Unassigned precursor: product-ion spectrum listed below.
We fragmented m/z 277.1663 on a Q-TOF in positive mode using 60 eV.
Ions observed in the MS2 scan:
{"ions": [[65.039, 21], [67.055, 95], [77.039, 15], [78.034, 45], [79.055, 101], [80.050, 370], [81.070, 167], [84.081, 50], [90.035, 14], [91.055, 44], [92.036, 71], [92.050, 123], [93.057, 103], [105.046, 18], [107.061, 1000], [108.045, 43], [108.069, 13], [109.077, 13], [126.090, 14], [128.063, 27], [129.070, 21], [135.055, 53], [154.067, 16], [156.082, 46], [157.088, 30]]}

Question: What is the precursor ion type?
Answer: [M+H]+
Question: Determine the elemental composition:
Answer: C14H20N4O2
Question: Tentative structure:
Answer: NC(=O)c1ccc(CNC(=O)CC2CCC(N)C2)cn1
